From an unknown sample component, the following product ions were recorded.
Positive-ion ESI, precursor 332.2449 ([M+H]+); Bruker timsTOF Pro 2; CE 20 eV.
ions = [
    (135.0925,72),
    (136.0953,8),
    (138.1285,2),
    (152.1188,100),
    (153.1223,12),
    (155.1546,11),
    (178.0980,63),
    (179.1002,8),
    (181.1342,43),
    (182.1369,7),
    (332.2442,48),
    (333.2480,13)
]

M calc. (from [M+H]+): 332.2449 - 1.0073 = 331.2376 Da
Formula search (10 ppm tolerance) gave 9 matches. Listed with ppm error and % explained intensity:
C18H29N5O +1.2 ppm, 86%
C15H30FN5O2 -2.2 ppm, 48%
C16H34N3O2P -3.7 ppm, 46%
C15H33N5OS -8.9 ppm, 46%
The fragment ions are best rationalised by C18H29N5O (delta +1.2 ppm, RDBE 7).
Major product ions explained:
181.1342 C10H17N2O+, loss of C8H13N3
178.0980 C9H12N3O+, loss of C9H18N2
155.1546 C9H19N2+, loss of C9H11N3O
152.1188 C8H14N3+, loss of C10H16N2O
135.0925 C8H11N2+, loss of C10H19N3O
Structure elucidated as C=C(C)CN1CCC(NC(=O)NCc2cn3c(n2)CCCC3)CC1; its formula is C18H29N5O.
